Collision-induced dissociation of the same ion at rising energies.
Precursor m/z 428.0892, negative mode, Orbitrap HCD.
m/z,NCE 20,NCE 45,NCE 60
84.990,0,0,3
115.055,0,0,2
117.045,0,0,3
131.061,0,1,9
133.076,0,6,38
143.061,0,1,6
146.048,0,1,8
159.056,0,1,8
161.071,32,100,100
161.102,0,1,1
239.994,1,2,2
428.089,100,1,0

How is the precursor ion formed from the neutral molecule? [M-H]-
Molecular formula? C18H18F3N3O4S
Write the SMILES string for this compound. n1(CCNS(=O)(=O)c2ccc(OC(F)(F)F)cc2)nc(C)c(-c2ccco2)c1C
